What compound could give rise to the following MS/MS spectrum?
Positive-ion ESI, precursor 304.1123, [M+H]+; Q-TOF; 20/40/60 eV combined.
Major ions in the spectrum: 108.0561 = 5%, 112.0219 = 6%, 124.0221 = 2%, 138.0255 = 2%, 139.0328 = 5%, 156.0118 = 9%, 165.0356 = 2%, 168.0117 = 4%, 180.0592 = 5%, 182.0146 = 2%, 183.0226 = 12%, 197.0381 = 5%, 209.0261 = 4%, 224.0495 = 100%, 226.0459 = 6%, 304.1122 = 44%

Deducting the [M+H]+ adduct from the precursor gives 304.1123 - 1.0073 = 303.1050 Da.
Neutral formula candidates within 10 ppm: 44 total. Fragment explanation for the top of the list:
C12H18FN3O3S -0.9 ppm, 99%
C7H19ClFN7OS +1.9 ppm, 86%
C15H17N3O2S +2.9 ppm, 99%
Parsimony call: C15H17N3O2S (+2.9 ppm, RDBE 9) beats C12H18FN3O3S, which covers the fragments equally but needs more heteroatom kinds.
Assigned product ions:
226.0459 C12H8N3S+, loss of C3H10O2
224.0495 C9H10N3O2S+, loss of C6H8
209.0261 C8H7N3O2S+, loss of C7H11
180.0592 C8H10N3S+, loss of C7H8O2
Putative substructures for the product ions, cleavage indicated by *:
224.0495 *OC(=O)c1sc(-c2cnn(C)c2)nc1C
180.0592 *c1sc(-c2cnn(C)c2)nc1C
The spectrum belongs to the C15H17N3O2S compound Cc1nc(-c2cnn(C)c2)sc1C(=O)OC1(C2CC2)CC1.
